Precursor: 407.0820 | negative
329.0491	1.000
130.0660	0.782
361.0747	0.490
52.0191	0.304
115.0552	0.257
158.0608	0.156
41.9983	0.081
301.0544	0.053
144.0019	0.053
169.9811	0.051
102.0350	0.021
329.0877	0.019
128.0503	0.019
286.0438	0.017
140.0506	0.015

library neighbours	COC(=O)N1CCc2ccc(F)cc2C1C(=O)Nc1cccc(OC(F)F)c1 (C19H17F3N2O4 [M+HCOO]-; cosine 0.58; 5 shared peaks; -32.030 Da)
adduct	[M+HCOO]-
candidate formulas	C17H8F2N8 (-0.6 ppm), C11H16ClFN8OS (-0.7 ppm), C18H16ClFN2O3 (+1.2 ppm), C12H20F2O8S (-2.5 ppm), C16H20F2O3S2 (+4.4 ppm); 66 CHNOPSFCl formulas within 5 ppm
formula	C18H16ClFN2O3
neutral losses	CH2O2 (formic acid from the adduct) to 361.0747
smiles	COC(=O)N1CCc2ccccc2C1C(=O)Nc1ccc(F)c(Cl)c1
instrument	Orbitrap ID-X, MSn scans merged into one pseudo-MS2
collision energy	merged NCE 15/20/40/60
